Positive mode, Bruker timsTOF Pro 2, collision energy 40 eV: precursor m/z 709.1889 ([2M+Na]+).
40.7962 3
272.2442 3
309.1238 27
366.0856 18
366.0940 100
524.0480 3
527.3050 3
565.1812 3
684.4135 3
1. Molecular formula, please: C16H22ClNO3S
